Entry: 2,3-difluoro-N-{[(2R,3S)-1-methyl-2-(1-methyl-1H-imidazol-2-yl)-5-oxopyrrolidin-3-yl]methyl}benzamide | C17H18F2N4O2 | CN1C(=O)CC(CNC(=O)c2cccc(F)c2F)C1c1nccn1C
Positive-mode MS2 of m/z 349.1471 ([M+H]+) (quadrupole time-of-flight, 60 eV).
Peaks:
141.016	25
133.077	27
121.077	26
118.053	7
113.020	9
110.061	100
83.062	28
82.066	32
CCS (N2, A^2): 179.9
